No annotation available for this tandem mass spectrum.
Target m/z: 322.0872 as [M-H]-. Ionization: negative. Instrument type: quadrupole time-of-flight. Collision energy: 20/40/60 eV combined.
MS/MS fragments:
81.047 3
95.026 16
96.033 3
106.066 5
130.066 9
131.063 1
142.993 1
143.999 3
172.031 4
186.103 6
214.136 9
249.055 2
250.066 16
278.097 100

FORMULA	C14H17N3O4S
SMILES	CCn1cc(S(=O)(=O)Nc2cccc(CC(=O)O)c2)nc1C
